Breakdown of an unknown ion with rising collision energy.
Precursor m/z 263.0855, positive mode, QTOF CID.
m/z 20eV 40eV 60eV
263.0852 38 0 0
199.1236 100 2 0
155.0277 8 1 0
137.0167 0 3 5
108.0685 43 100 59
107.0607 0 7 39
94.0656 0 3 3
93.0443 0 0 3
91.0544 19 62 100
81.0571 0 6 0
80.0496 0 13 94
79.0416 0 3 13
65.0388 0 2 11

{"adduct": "[M+H]+", "formula": "C13H14N2O2S", "smiles": "Cc1ccncc1NS(=O)(=O)Cc1ccccc1", "name": "N-(4-methylpyridin-3-yl)-1-phenylmethanesulfonamide"}
